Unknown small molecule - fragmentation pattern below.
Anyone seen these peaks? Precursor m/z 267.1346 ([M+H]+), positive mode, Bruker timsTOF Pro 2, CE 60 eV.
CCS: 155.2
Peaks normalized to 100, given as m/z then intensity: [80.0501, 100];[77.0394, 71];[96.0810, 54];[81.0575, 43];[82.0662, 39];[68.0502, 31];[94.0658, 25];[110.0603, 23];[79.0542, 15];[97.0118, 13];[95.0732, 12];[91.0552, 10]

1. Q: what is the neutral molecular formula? C13H18N2O4
2. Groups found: carboxylic acid; amide
3. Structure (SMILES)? Cc1noc(C)c1CC(C)C(=O)NC1(C(=O)O)CC1
